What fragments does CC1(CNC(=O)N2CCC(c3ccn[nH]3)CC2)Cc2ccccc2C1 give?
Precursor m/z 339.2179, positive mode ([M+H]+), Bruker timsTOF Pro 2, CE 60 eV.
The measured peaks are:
strong (>30%): 81.0446 [C4H5N2+] 95.0603 [C5H7N2+] 135.0918 [C8H11N2+] 150.1025 [C8H12N3+]
medium (5-30%): 67.0542 [C5H7+] 69.0447 [C3H5N2+] 80.0495 [C5H6N+] 91.0544 [C7H7+] 93.0569 [C6H7N+] 94.0654 [C6H8N+] 107.0606 [C6H7N2+] 108.0807 [C7H10N+] 109.0759 [C6H9N2+] 119.0602 [C7H7N2+] 120.0683 [C7H8N2+] 121.0758 [C7H9N2+] 133.0758 [C8H9N2+] 137.0700 [C7H9N2O+] 145.1029 [C11H13+] 152.1182 [C8H14N3+]
Ion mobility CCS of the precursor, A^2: 178.1
